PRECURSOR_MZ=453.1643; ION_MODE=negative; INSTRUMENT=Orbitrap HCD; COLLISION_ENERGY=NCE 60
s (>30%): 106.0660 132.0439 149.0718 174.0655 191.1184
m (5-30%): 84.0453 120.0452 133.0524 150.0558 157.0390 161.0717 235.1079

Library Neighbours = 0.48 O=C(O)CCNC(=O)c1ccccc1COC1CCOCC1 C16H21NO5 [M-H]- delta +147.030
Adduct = [M-H]-
Neutral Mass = 454.1713
Formula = C20H22N8O5
Fragments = 235.1079 C12H15N2O3-; 191.1184 C11H15N2O-; 174.0655 C7H6N6-; 161.0717 C9H9N2O-; 157.0390 C7H3N5-; 150.0558 C8H8NO2-; 149.0718 C8H9N2O-; 106.0660 C7H8N-
Class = Organic acids and derivatives > Carboxylic acids and derivatives > Amino acids, peptides, and analogues
Groups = carboxylic acid; amide; aniline nitrogen; benzene ring; pyrimidine
Name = methotrexate
Smiles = n1c(N)nc(N)c2nc(CN(C)c3ccc(C(=O)NC(CCC(=O)O)C(=O)O)cc3)cnc12
